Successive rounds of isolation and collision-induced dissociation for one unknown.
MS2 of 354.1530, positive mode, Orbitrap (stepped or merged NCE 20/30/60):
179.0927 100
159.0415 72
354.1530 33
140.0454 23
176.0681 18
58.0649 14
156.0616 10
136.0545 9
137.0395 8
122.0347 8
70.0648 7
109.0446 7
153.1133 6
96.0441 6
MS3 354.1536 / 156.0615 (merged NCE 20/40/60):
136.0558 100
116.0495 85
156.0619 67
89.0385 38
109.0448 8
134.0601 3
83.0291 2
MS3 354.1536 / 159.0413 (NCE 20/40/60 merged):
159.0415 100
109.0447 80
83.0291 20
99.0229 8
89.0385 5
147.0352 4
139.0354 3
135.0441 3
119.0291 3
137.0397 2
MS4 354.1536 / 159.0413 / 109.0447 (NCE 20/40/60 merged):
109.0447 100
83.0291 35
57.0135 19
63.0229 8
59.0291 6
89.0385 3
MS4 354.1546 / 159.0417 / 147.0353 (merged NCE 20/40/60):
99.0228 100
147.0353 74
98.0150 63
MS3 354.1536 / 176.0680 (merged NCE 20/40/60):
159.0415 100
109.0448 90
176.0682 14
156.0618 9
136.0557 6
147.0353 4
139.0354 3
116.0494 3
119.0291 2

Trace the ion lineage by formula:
C16H19F3N5O+, minus C8H11FN4O gives C8H8F2N+
C16H19F3N5O+, minus C8H13N5O gives C8H6F3+, minus CF2 gives C7H6F+
C16H19F3N5O+, minus C8H10N4O gives C8H9F3N+
What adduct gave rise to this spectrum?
[M+H]+
Identify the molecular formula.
C16H18F3N5O
Candidate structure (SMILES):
CN1CCn2nc(NC(=O)NCc3ccccc3C(F)(F)F)cc2C1
